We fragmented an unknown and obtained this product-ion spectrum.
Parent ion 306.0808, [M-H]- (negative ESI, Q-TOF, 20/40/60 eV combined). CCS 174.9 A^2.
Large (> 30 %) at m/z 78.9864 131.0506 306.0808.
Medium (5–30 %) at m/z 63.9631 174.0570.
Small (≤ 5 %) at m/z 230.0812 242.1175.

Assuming [M-H]-, subtracting the adduct gives 306.0808 + 1.0073 = 307.0881 Da for the neutral.
10 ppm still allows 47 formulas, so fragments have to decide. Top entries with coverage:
C15H17NO4S +0.8 ppm, 100%
C8H17N7O2S2 -1.4 ppm, 100%
C12H18FNO5S -2.9 ppm, 100%
C9H18N5O3PS +4.2 ppm, 100%
C8H14FN7O3S +5.8 ppm, 100%
Equal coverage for C15H17NO4S and C8H17N7O2S2 in the MS/MS; the formula we report is C15H17NO4S (+0.8 ppm, RDBE 8).
So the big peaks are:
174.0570 C10H8NO2-, loss of C5H8O2S
131.0506 C9H7O-, loss of C6H9NO3S
78.9864 CH3O2S-, loss of C14H13NO2
63.9631 O2S-, loss of C15H16NO2
Suggested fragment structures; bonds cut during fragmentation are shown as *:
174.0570 *NC(=O)c1cc2cccc(C)c2o1
131.0506 *c1cc2cccc(C)c2o1
The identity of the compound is Cc1cccc2cc(C(=O)NC3(C)CCS(=O)(=O)C3)oc12, formula C15H17NO4S.
